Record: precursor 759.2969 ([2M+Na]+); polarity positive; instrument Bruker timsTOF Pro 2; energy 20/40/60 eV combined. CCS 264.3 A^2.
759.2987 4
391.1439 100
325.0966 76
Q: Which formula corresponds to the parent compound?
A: C21H21FN2O3
